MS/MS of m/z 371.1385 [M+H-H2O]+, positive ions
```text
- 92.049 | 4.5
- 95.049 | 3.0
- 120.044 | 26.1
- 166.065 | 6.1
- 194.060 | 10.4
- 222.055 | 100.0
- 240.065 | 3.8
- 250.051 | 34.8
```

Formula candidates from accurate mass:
C23H20N2O4 (-1.3 ppm), C15H25Cl2F3N4 (+2.5 ppm), C13H22Cl2N10 (+3.1 ppm), C24H16N6 (-4.8 ppm); 65 CHNOPSFCl formulas within 5 ppm
Assigned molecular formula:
C23H20N2O4
MS2 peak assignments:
250.051 C15H8NO3+; 222.055 C14H8NO2+; 194.060 C13H8NO+; 166.065 C12H8N+; 120.044 C7H6NO+
Proposed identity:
2-({3-[(ETHYLANILINO)CARBONYL]ANILINO}CARBONYL)-BENZOIC ACID
Which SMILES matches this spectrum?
CCN(C(=O)c1cccc(NC(=O)c2ccccc2C(=O)O)c1)c1ccccc1
Which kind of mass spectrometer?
Orbitrap ID-X
CE:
60% (normalized)
